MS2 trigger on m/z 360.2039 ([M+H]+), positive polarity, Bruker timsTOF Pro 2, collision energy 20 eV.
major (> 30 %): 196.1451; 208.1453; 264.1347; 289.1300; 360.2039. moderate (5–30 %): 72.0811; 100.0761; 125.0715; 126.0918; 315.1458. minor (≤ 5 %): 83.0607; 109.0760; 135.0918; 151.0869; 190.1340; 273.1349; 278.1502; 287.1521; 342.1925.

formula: C18H25N5O3
groups: amide; tertiary amine; morpholine; pyrazole
smiles: CCN1CCOC(CNC(=O)c2cc(C3CC3)no2)C1c1ccnn1C
